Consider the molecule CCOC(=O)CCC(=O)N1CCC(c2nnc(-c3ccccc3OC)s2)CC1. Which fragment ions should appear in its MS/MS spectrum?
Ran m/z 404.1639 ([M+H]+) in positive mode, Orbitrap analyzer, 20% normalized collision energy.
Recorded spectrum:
88.075|2;276.117|21 "C14H18N3OS+";317.093|6;358.122|100 "C18H20N3O3S+";404.162|12 "C20H26N3O4S+"
